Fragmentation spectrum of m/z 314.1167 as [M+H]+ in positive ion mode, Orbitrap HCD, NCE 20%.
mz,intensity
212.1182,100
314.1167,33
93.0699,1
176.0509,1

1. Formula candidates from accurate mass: C16H16ClN5 (0.0 ppm), C12H21ClFNO5 (+0.6 ppm), C11H13F2N7O2 (-1.5 ppm), C13H17ClFN5O (-3.6 ppm); 21 CHNOPSFCl formulas within 5 ppm
2. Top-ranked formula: C16H16ClN5
3. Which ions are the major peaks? 212.1182 C13H14N3+
4. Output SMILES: c1(Cl)cnn(C2CC3CCC(C2)N3c2cccnc2C#N)c1
